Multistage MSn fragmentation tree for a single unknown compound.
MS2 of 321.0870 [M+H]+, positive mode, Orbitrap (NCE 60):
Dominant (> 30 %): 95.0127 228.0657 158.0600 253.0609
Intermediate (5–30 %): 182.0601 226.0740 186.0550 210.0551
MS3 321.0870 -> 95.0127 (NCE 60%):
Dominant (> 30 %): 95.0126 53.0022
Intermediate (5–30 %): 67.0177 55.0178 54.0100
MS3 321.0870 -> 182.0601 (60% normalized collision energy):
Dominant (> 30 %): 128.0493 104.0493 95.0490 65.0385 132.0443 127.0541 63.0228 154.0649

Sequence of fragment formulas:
C18H13N2O4+ -(C13H10N2O2)-> C5H3O2+
C18H13N2O4+ -(C6H5NO3)-> C12H8NO+
1. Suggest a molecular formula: C18H12N2O4
2. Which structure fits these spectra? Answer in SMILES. O=C(Nc1ccc(-c2nc3ccccc3o2)c(O)c1)c1ccco1
3. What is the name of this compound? N-[4-(1,3-benzoxazol-2-yl)-3-hydroxyphenyl]-2-furamide
